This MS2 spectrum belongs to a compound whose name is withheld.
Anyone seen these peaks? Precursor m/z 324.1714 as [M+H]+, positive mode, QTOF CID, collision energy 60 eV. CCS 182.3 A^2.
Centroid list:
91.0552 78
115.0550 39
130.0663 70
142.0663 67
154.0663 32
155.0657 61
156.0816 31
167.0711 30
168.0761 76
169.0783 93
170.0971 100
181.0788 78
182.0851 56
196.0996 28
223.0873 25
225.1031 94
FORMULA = C19H21N3O2
SMILES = C#CCC(CO)NC(=O)c1nn(-c2ccccc2C)c2c1CCC2
